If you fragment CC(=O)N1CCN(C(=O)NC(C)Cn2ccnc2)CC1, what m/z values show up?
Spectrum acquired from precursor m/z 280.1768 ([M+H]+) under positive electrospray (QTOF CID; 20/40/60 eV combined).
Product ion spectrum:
70.029 [2] 70.065 [9] 71.060 [2] 101.071 [8] 112.076 [24] 112.088 [4] 113.071 [9] 127.087 [8] 170.130 [14] 212.140 [100] 280.177 [11]
CCS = 155.4
